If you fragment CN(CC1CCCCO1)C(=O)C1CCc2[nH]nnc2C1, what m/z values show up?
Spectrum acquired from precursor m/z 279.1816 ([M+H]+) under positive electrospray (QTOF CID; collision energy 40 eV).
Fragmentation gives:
# +++ [>30%]
77.039 79.054 [C6H7+] 81.070 [C6H9+] 94.065 [C6H8N+] 97.065 [C6H9O+] 122.060 [C7H8NO+] 122.071 [C6H8N3+] 130.123 [C7H16NO+]
# ++ [5-30%]
65.038 [C5H5+] 67.054 [C5H7+] 69.070 [C5H9+] 70.065 [C4H8N+] 88.039 93.058 [C6H7N+] 96.081 [C6H10N+] 112.112 [C7H14N+] 113.084 128.107 [C7H14NO+] 153.103 251.175
